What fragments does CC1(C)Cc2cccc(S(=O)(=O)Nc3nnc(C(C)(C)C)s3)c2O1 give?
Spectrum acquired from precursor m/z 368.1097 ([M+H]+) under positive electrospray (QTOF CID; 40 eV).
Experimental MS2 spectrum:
ABUNDANT [over 30%]: 119.0865, 158.0751. LESS ABUNDANT [5 to 30%]: 91.0553, 146.0735, 147.0811, 163.0759, 193.0323, 211.0429.
